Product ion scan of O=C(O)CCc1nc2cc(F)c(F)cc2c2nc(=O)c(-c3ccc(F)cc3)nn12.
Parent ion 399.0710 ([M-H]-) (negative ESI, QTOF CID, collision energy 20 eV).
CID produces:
191.042:3 234.048:68 312.075:5 327.065:15 355.081:100[C18H10F3N4O-] 399.071:21[C19H10F3N4O3-]
